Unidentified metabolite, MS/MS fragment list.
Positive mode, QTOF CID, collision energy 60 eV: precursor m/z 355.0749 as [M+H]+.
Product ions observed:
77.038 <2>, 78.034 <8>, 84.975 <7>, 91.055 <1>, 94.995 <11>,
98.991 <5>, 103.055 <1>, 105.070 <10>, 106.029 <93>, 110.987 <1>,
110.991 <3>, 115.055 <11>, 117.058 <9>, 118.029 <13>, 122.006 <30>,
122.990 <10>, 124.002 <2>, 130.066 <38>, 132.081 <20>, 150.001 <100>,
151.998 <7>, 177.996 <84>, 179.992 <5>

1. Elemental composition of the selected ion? C18H15N2O4S+
2. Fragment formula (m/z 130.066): C9H8N+
3. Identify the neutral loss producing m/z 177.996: C10H11NO2
4. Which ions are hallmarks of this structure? 77.038 = phenyl
5. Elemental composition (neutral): C18H14N2O4S
6. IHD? 13
7. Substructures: carboxylic acid; amide; benzene ring; furan; thiazole
8. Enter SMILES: O=C(O)C1Cc2ccccc2CN1C(=O)c1csc(-c2ccoc2)n1
